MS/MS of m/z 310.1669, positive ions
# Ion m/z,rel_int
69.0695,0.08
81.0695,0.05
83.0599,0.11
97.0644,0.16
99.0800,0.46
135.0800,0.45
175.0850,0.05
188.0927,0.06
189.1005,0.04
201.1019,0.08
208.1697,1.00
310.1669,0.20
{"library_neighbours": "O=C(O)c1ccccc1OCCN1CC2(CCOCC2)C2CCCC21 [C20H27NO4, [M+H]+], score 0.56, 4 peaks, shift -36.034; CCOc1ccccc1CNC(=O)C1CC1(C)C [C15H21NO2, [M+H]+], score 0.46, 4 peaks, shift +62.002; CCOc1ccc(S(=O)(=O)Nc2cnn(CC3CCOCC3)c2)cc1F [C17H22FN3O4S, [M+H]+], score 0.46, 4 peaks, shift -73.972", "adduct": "[M+H]+", "formula": "C16H24ClN3O", "precursor_ion": "C16H25ClN3O+", "groups": "tertiary amine; piperidine; pyrrolidine; pyrazole; aryl chloride", "smiles": "Clc1cnn(C2CC3CCC(C2)N3CC2CCOCC2)c1", "instrument": "Orbitrap ID-X", "collision_energy": "NCE 45"}
